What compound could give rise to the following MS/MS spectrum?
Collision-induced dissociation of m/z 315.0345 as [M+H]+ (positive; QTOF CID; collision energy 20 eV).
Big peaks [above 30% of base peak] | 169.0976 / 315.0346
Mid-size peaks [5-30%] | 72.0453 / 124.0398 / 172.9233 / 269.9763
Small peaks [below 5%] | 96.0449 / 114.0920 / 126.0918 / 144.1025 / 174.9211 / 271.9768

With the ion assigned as [M+H]+, the free molecule has mass 315.0345 - 1.0073 = 314.0272.
Elemental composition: C12H15BrN2O3, +2.0 ppm, RDBE 6.
Assigned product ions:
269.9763 C10H9BrNO3+, loss of dimethylamine or ethylamine (C2H7N)
172.9233 C5H2BrO2+, loss of C7H14N2O
169.0976 C8H13N2O2+, loss of C4H3BrO
124.0398 C6H6NO2+, loss of C6H10BrNO
72.0453 C3H6NO+, loss of C9H10BrNO2
Fragmentation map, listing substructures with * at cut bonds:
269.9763 *C(=O)C1CCN(C(=O)c2cc(Br)co2)C1
172.9233 *C(=O)c1cc(Br)co1
169.0976 *C(=O)N1CCC(C(=O)N(C)C)C1
124.0398 *C(=O)C1CCN(C(*)=O)C1
Correct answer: CN(C)C(=O)C1CCN(C(=O)c2cc(Br)co2)C1 with formula C12H15BrN2O3
